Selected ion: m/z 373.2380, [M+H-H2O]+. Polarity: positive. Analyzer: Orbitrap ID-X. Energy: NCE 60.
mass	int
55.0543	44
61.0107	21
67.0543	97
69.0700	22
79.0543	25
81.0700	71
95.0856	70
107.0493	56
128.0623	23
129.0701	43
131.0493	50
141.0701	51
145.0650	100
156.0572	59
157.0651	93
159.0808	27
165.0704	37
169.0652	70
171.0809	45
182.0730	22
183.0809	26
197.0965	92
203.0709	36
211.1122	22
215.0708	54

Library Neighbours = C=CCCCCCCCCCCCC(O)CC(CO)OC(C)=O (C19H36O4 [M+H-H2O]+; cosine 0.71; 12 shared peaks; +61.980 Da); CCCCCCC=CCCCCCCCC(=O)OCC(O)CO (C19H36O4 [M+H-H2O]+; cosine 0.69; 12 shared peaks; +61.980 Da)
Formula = C23H34O5
Precursor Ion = C23H33O4+
Fragments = 197.0965 C14H13O+, 169.0652 C12H9O+, 157.0651 C11H9O+, 156.0572 C11H8O+, 145.0650 C10H9O+, 95.0856 C7H11+, 81.0700 C6H9+, 67.0543 C5H7+
Smiles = CCCCCC(O)CCC1C(O)CC2Cc3c(cccc3OCC(=O)O)CC21
Name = Treprostinil
